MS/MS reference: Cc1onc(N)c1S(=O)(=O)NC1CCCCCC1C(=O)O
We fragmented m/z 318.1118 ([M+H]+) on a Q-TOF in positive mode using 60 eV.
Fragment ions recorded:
Peak m/z;int;Ion
67.055;42;C5H7+
77.039;17;C6H5+
79.055;35;C6H7+
80.063;16;C6H8+
81.071;9;C6H9+
82.066;12;C5H8N+
93.070;39;C7H9+
95.086;100;C7H11+
96.082;9;C6H10N+
98.048;17;C4H6N2O+
123.081;11;C8H11O+
161.001;25;C4H5N2O3S+
CCS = 168.0
